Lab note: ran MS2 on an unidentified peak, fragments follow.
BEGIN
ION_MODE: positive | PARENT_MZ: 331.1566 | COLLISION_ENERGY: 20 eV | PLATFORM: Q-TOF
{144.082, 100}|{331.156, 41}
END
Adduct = [M+H]+
Formula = C20H18N4O
Smiles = Cc1cc2ccccc2n1CC(=O)Nc1ccc(-c2cc[nH]n2)cc1
